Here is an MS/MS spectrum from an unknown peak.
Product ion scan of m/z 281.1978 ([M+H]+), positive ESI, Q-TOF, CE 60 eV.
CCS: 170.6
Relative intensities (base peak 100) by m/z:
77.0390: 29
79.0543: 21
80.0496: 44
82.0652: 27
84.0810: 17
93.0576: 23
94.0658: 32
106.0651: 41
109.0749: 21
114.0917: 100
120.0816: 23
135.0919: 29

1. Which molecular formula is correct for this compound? C14H24N4O2
2. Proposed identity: 1-({1-[(3-ethyloxetan-3-yl)methyl]-1H-1,2,3-triazol-4-yl}methyl)piperidin-4-ol
3. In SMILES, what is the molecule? CCC1(Cn2cc(CN3CCC(O)CC3)nn2)COC1
